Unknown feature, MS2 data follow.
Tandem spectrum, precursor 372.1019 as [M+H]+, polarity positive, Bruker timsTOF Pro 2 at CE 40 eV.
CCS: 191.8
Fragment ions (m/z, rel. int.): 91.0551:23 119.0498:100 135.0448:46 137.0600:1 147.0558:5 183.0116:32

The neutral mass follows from [M+H]+ as 372.1019 - 1.0073 = 371.0946 Da.
Mass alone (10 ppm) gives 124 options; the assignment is C18H17N3O4S, error +1.7 ppm, RDBE 12.
Interpretation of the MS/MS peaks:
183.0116 C8H7O3S+, loss of C10H11N3O
119.0498 C8H7O+, loss of C10H11N3O3S
91.0551 C7H7+, loss of C11H11N3O4S; benzyl/tropylium
Output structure n1nc(NS(=O)(=O)c2ccc3c(c2)CCO3)oc1-c1ccc(C)cc1C, formula C18H17N3O4S.
